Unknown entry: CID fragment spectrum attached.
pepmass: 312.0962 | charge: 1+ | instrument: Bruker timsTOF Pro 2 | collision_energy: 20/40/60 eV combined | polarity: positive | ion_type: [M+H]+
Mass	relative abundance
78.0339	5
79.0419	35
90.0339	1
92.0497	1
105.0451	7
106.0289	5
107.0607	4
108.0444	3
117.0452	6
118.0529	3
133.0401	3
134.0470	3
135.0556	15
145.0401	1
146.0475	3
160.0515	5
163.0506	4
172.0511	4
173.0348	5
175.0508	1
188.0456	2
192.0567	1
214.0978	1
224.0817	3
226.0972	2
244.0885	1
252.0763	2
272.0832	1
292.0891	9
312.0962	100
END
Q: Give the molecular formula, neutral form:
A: C14H12F3N3O2
Q: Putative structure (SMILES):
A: O=C(NC1(CC(F)(F)F)CC1)c1coc(-c2cccnc2)n1
